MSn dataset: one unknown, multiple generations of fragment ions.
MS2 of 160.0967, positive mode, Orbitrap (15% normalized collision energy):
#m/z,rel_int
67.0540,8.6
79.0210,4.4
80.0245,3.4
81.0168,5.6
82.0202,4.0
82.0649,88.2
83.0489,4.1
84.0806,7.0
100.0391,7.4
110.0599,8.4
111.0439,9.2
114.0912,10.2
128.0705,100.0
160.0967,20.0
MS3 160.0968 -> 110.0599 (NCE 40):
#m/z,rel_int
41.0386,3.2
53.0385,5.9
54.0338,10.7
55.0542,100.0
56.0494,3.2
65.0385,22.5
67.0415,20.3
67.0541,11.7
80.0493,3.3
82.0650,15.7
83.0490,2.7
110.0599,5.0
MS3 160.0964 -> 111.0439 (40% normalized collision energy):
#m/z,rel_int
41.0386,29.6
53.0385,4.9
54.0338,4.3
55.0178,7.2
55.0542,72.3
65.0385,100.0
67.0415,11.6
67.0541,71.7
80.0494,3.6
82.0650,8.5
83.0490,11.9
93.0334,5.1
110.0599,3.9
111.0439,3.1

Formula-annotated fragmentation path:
C7H14NO3+ -(CH6O2)-> C6H8NO+
C7H14NO3+ -(CH7NO)-> C6H7O2+
1. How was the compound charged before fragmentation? [M+H]+
2. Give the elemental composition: C7H13NO3
3. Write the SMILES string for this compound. OC(=O)C(N)C1(OC)CCC1
4. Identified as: 2-Amino-2-(1-methoxycyclobutyl)acetic acid
